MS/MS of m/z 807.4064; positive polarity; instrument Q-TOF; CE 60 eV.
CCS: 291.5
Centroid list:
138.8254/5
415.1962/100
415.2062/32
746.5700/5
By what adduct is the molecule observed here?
[2M+Na]+
Give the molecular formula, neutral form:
C24H28N2O3
